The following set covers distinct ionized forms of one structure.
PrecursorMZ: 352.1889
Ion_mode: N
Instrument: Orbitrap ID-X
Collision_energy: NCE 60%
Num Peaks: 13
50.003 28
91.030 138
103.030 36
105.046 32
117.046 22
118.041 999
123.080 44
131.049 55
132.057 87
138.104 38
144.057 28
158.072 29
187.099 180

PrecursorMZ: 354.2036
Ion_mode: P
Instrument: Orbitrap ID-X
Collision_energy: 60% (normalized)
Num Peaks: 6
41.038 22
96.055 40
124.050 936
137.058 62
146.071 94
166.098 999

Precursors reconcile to 353.1962 from 352.1889 as [M-H]-, 353.1963 from 354.2036 as [M+H]+.
{"formula": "C18H23N7O", "fragments": "from the [M-H]- precursor, 187.099 C10H11N4-; 132.057 C7H6N3-; 131.049 C7H5N3-; 118.041 C6H4N3-; 91.030 C5H3N2-", "smiles": "O=C(Nc1cc(CCC)nn1C)N1CCN(c2ccc(C#N)cn2)CC1"}
